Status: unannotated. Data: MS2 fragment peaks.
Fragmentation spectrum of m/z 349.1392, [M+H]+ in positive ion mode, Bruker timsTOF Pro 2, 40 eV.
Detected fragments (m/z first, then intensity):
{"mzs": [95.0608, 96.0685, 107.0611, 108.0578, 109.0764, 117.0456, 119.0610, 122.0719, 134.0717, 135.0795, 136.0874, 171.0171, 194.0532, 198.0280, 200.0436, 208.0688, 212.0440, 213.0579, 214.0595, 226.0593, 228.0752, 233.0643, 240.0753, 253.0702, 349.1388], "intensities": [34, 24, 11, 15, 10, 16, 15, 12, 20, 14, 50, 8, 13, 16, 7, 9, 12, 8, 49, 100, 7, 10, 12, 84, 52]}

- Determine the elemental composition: C16H15F3N6
- Putative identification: 2-[4-(6-aminopyridin-3-yl)piperazin-1-yl]-6-(trifluoromethyl)pyridine-3-carbonitrile
- Structure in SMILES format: N#Cc1ccc(C(F)(F)F)nc1N1CCN(c2ccc(N)nc2)CC1
